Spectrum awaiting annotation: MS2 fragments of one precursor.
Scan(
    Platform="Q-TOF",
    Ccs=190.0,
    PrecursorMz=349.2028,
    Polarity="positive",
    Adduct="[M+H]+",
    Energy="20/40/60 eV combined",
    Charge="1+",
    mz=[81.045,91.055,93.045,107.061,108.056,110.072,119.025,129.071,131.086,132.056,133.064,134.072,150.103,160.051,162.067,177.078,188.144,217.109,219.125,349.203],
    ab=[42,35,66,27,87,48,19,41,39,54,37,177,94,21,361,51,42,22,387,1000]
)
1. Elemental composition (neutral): C21H24N4O
2. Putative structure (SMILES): CCCN(C(=O)c1ccc2nnc(C)n2c1)C1CCc2ccccc2C1
